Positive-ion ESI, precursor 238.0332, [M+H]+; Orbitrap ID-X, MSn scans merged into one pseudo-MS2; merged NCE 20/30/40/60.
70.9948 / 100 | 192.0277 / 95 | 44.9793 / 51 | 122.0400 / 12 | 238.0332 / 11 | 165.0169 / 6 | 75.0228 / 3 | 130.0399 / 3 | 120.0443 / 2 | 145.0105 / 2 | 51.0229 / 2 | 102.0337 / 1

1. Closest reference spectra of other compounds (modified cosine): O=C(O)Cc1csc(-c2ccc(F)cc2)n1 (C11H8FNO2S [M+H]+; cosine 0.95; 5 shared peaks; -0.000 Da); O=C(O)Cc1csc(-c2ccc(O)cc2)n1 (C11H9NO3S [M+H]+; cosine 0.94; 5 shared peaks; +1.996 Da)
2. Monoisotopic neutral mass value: 237.0260
3. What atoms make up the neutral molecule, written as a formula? C11H8FNO2S
4. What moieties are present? carboxylic acid; benzene ring; thiazole; aryl fluoride
5. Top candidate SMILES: O=C(O)Cc1csc(-c2ccccc2F)n1
